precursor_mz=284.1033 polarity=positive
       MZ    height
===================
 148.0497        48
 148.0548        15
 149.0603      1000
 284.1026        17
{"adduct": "[M+H]+", "candidate_formulas": "C15H13N3O3 (+1.2 ppm), C7H14F5N3O3 (+1.7 ppm), C10H14ClN7O (+4.2 ppm), C9H14N7O2P (+4.8 ppm), C9H15F2N3O5 (-6.9 ppm); 31 CHNOPSFCl formulas within 10 ppm", "formula": "C15H13N3O3", "groups": "benzene ring, pyridine", "smiles": "O=c1n(Cc2ccc3c(c2)OCCO3)nc2ccccn12", "name": "2-[(2,3-dihydro-1,4-benzodioxin-6-yl)methyl]-2H,3H-[1,2,4]triazolo[4,3-a]pyridin-3-one", "instrument": "Bruker timsTOF Pro 2", "collision_energy": "20 eV", "ccs": "163.4"}
